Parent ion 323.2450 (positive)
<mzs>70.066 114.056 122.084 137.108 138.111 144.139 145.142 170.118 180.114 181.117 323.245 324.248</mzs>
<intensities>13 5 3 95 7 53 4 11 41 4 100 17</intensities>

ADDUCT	[M+H]+
FORMULA	C17H30N4O2
PRECURSOR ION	C17H31N4O2+
FRAGMENTS	180.114 C9H14N3O+, 170.118 C9H16NO2+, 144.139 C8H18NO+, 137.108 C8H13N2+, 122.084 C7H10N2+, 114.056 C5H8NO2+, 70.066 C4H8N+
DIAGNOSTIC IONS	70.066 = pyrrolinium (proline/pyrrolidine immonium)
SMILES	Cc1nn(C)c(C)c1CCNC(=O)N1CCC(OCC(C)C)C1
INSTRUMENT	Bruker timsTOF Pro 2
COLLISION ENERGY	20/40/60 eV combined
CCS	174.7
